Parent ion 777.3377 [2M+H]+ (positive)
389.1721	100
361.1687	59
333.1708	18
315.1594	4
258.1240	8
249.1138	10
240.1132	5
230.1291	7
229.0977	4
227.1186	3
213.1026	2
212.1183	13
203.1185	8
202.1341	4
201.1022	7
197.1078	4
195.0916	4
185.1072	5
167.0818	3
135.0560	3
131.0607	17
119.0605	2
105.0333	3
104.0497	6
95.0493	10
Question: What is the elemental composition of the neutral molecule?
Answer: C21H20N6O2
Question: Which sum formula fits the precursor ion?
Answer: C42H41N12O4+
Question: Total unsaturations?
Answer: 15
Question: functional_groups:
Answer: amide; lactam; benzene ring
Question: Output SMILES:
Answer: O=C(Cn1nnc(-c2ccccc2)n1)N1c2ccccc2NC(=O)C12CCCC2
Question: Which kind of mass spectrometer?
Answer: Bruker timsTOF Pro 2
Question: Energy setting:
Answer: 20/40/60 eV combined
Question: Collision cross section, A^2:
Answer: 266.3
